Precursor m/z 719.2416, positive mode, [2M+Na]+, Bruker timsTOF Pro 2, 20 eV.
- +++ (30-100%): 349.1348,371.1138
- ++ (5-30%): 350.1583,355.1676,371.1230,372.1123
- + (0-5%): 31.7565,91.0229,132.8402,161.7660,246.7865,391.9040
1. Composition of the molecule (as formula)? C16H20N4O3S
2. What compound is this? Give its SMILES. Cc1ccccc1-c1nnc(S(=O)(=O)CC(=O)N(C)C2CC2)n1C
